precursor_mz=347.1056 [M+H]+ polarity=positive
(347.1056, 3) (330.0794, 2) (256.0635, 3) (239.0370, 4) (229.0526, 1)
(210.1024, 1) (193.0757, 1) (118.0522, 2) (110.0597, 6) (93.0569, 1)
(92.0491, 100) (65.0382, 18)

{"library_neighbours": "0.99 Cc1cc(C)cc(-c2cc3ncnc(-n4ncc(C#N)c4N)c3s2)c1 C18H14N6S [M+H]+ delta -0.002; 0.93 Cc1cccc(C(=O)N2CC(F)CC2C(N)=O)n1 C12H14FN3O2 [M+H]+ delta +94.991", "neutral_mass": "346.0985", "candidate_formulas": "C20H15ClN4 (-0.6 ppm), C12H25Cl2N2O3P (+1.0 ppm), C8H17F3N8S2 (+3.9 ppm), C23H13F3 (+4.0 ppm); 47 CHNOPSFCl formulas within 5 ppm", "formula": "C20H15ClN4", "precursor_ion": "C20H16ClN4+", "fragments": "239.0370 C14H8ClN2+; 92.0491 C6H6N+", "smiles": "Clc1ccc(-c2nc(NCc3cccnc3)c3ccccc3n2)cc1", "instrument": "Orbitrap ID-X", "collision_energy": "NCE 60%"}
